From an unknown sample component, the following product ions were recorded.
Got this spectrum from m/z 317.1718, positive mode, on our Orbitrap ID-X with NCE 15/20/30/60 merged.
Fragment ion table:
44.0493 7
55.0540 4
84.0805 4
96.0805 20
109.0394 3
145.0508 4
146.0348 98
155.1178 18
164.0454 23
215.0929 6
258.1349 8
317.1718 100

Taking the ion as [M+H]+, the neutral mass is 317.1718 - 1.0073 = 316.1645 Da.
There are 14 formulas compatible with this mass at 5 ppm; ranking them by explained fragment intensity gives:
C15H20N6O2 -0.8 ppm, 100%
C10H21ClN10 +1.9 ppm, 75%
C15H28N2OS2 +0.7 ppm, 36%
C10H20F4N6O +3.3 ppm, 34%
C12H21FN6O3 -4.4 ppm, 33%
The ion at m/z 155.1178 discriminates the candidates: C15H20N6O2 gives C8H15N2O+, while C10H21ClN10 offers no subformula.
Fragments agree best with C15H20N6O2, which has 9 rings plus double bonds and a -0.8 ppm error.
Fragments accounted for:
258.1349 C13H16N5O+, loss of C2H5NO
215.0929 C11H11N4O+, loss of C4H10N2O
155.1178 C8H15N2O+, loss of C7H6N4O
146.0348 C7H4N3O+, loss of C8H17N3O
145.0508 C7H5N4+, loss of C8H16N2O2
96.0805 C6H10N+, loss of C9H11N5O2
44.0493 C2H6N+, loss of C13H15N5O2
It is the C15H20N6O2 compound drawn as N(C)C(=O)CN1CCC(NC(=O)c2cnn3cccnc23)CC1.
